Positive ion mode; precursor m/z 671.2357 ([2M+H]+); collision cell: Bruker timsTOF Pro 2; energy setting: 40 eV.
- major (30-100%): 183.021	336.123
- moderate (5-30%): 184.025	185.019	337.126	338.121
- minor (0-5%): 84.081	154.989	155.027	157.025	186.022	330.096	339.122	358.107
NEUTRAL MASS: 335.1149
FORMULA: C15H18ClN5O2
FRAGMENTS: 183.021 C9H8ClO2+; 155.027 C8H8ClO+
SMILES: CCOc1cc(Cl)ccc1C(=O)N1CCCC(c2nn[nH]n2)C1
